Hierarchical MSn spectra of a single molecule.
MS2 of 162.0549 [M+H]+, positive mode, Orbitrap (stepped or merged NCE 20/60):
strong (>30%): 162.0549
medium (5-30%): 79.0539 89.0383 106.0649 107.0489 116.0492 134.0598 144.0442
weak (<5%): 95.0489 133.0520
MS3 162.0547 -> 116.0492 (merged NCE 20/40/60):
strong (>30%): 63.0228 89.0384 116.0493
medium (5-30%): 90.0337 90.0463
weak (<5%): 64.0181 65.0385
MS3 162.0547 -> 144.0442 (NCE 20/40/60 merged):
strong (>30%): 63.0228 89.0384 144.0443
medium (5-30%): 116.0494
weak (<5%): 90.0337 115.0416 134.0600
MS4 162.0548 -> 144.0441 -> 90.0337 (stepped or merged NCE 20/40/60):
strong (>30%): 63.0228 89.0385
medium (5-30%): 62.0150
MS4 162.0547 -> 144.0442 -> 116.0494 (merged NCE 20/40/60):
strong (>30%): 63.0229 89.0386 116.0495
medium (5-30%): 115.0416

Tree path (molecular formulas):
C9H8NO2+ -(CH2O2)-> C8H6N+
C9H8NO2+ -(H2O)-> C9H6NO+ -(C3H2O)-> C6H4N+
C9H8NO2+ -(H2O)-> C9H6NO+ -(CO)-> C8H6N+
{"formula": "C9H7NO2", "class": "Organoheterocyclic compounds / Quinolines and derivatives", "smiles": "Oc1cnc2c(O)cccc2c1", "name": "Jineol", "reported_from": "Scolopendra subspinipes"}
